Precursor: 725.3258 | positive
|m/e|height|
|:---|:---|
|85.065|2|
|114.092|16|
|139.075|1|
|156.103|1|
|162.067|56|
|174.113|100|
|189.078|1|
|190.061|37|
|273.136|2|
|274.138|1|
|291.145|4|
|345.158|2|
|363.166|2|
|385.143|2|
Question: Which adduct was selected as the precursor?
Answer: [2M+H]+
Question: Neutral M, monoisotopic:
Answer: 362.1590
Question: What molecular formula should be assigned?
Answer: C17H22N4O5
Question: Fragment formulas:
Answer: 190.061 C9H8N3O2+; 174.113 C8H16NO3+; 162.067 C8H8N3O+
Question: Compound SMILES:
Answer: Cc1[nH]c2ccnn2c(=O)c1CC(=O)N(CCC(=O)O)CC1CCCO1
Question: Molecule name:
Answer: 3-(2-{5-methyl-7-oxo-4H,7H-pyrazolo[1,5-a]pyrimidin-6-yl}-N-[(oxolan-2-yl)methyl]acetamido)propanoic acid
Question: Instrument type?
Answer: Bruker timsTOF Pro 2
Question: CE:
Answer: 60 eV
Question: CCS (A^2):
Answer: 249.8
